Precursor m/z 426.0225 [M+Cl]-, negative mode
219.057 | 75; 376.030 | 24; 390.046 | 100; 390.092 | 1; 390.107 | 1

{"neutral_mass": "391.0535", "formula": "C18H12ClF2N3O3", "fragments": "390.046 C18H11ClF2N3O3-; 376.030 C17H9ClF2N3O3-", "neutral_losses": "ClH (hydrogen chloride) to 390.046", "groups": "amide; methoxy; benzene ring; aryl fluoride; aryl chloride", "smiles": "O(C)c1cc(=O)n(-c2ccc(F)cc2)nc1C(=O)Nc1ccc(F)c(Cl)c1", "instrument": "Orbitrap ID-X", "collision_energy": "20% (normalized)"}
